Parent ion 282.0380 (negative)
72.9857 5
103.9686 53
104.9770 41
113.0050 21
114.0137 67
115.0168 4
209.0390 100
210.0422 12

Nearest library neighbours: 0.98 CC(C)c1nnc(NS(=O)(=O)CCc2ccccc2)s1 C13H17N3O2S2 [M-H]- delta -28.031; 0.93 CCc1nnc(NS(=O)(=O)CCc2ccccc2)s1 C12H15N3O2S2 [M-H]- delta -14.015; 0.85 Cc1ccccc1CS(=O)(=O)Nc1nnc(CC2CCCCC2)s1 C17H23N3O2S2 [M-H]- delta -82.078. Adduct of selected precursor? [M-H]-. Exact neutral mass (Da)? 283.0449. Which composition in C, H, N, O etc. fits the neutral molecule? C11H13N3O2S2. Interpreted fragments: 114.0137 C3H4N3S-. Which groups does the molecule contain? sulfonamide; benzene ring. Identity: N-(5-methyl-1,3,4-thiadiazol-2-yl)-2-phenylethane-1-sulfonamide. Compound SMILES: Cc1nnc(NS(=O)(=O)CCc2ccccc2)s1. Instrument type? Bruker timsTOF Pro 2. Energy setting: 40 eV. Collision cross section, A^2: 164.3.
